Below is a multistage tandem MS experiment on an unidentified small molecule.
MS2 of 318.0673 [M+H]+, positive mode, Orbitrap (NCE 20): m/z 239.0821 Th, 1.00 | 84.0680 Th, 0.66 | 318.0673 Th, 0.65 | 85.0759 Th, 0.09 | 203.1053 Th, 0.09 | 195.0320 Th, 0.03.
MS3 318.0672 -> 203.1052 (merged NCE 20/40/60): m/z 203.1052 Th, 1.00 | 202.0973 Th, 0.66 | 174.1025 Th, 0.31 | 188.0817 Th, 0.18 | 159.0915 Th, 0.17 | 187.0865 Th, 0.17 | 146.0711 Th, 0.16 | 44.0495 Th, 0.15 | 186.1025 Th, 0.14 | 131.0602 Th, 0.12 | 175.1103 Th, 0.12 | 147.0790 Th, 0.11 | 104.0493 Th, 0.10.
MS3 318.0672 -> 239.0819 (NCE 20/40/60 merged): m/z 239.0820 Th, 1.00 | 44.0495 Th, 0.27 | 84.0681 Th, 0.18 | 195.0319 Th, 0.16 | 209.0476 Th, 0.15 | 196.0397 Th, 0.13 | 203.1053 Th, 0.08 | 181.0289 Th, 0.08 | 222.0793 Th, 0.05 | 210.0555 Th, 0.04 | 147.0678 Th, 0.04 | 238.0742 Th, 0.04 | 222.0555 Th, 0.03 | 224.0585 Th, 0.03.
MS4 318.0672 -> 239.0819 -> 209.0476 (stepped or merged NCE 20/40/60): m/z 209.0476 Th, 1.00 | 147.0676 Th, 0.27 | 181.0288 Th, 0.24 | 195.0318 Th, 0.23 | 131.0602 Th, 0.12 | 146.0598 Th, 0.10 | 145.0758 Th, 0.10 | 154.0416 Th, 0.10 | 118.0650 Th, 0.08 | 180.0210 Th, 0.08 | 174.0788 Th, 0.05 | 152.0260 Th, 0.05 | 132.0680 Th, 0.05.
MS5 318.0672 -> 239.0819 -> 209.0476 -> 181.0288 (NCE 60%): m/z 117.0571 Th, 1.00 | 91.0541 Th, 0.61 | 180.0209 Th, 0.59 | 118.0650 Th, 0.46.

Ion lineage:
C12H17ClN3O3S+ -(CH4ClO2S)-> C11H13N3O+
C12H17ClN3O3S+ -(CH3O2S)-> C11H14ClN3O+ -(CH4N)-> C10H10ClN2O+ -(CH2N)-> C9H8ClNO+
formula: C12H16ClN3O3S
smiles: Cc1c(OCC2=NCCN2)ccc(Cl)c1NS(C)(=O)=O
name: Dabuzalgron
